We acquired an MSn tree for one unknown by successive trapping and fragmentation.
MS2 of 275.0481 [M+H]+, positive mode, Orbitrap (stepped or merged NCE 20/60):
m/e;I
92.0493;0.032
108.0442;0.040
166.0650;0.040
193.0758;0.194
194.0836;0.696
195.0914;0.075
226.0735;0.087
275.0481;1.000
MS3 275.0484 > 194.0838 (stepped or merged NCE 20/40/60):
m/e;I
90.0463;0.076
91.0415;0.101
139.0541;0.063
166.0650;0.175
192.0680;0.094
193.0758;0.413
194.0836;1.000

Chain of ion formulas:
C13H11N2O3S+ -(HO3S)-> C13H10N2+
Molecular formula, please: C13H10N2O3S. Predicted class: Benzimidazoles / Phenylbenzimidazoles. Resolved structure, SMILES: O=S(=O)(O)c1ccc2nc(-c3ccccc3)[nH]c2c1. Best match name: Ensulizole.
